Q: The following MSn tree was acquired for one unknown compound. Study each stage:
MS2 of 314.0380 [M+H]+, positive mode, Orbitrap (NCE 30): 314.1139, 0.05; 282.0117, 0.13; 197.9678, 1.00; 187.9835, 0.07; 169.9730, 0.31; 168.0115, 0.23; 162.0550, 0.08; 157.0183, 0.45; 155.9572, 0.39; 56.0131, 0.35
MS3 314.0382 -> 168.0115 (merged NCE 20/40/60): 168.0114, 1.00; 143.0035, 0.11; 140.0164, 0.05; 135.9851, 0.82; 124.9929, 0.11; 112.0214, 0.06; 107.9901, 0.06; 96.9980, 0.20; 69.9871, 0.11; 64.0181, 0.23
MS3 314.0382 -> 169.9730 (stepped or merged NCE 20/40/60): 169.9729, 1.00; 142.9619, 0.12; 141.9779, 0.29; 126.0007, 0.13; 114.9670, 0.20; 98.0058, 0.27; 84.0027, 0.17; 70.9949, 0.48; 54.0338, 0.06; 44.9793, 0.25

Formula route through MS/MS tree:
C10H12N5O3S2+ -(C3H6N4OS)-> C7H6NO2S+
C10H12N5O3S2+ -(C4H8N4O2)-> C6H4NOS2+
Empirical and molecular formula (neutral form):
C10H11N5O3S2
SMILES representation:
O=C(CSc1nnnn1C)Nc1ccsc1C(=O)OC
